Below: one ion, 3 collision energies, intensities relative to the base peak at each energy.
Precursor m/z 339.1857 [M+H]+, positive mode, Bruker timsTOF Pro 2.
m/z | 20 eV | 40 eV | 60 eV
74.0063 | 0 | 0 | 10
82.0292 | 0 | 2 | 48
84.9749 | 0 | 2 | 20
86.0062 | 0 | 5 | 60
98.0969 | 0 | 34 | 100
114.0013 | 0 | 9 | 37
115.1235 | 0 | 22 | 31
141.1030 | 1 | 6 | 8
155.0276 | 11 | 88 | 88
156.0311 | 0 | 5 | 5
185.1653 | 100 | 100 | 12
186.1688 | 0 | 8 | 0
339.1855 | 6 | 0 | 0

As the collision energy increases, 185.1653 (C10H21N2O+) gives way to 98.0969 (C6H12N+) as the dominant ion.
1. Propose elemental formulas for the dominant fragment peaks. 185.1653 C10H21N2O+; 155.0276 C6H7N2OS+; 115.1235 C6H15N2+; 98.0969 C6H12N+; 82.0292 C4H4NO+
2. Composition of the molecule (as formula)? C16H26N4O2S
3. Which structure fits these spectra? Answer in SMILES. CCCC(=O)NCC1CCCN(C(=O)c2c(C)nsc2NC)C1
